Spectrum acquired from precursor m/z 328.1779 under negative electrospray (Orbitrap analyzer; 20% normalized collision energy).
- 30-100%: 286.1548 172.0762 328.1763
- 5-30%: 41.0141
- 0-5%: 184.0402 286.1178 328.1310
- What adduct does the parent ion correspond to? [M-H]-
- Formula, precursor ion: C17H22N5O2-
- Assigned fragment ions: 172.0762 C11H10NO-; 41.0141 CHN2-
- Mass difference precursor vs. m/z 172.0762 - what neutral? C6H12N4O
- So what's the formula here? C17H23N5O2
- Total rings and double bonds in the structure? 9
- Structural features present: amide, methoxy, primary amine, guanidine, benzene ring
- Resolved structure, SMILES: COc1cc(NC(=O)C(N)CCCN=C(N)N)cc2ccccc12
- Common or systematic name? H-Arg-4MbetaNA
